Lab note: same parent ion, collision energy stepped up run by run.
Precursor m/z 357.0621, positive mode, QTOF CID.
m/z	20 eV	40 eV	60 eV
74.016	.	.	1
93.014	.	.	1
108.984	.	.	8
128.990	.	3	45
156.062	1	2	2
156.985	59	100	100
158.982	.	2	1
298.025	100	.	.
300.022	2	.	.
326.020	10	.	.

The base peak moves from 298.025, C14H8ClF3NO+, at the lowest energy to 156.985, C7H3ClFO+, at the highest.
By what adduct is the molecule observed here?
[M+H]+
Q: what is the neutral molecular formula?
C16H12ClF3N2O2
Elucidated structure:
CNC(=O)C(NC(=O)c1ccc(Cl)cc1F)c1ccc(F)c(F)c1
Name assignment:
2-[(4-chloro-2-fluorophenyl)formamido]-2-(3,4-difluorophenyl)-N-methylacetamide
